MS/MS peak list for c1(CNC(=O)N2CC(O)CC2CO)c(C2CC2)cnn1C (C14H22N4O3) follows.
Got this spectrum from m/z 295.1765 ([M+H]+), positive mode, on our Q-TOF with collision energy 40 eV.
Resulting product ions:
77.039, 5
80.051, 6 C5H6N+
82.065, 14 C5H8N+
93.058, 5 C6H7N+
94.066, 22 C6H8N+
95.062, 20 C5H7N2+
100.076, 5 C5H10NO+
106.065, 5 C7H8N+
107.061, 4 C6H7N2+
107.073, 4 C7H9N+
108.081, 12
118.066, 4 C8H8N+
118.087, 5 C5H12NO2+
119.061, 9 C7H7N2+
120.069, 12 C7H8N2+
122.084, 6 C7H10N2+
123.092, 74 C7H11N2+
135.093, 74 C8H11N2+
144.066, 44 C6H10NO3+
178.098, 100 C9H12N3O+
Collision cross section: 170.1
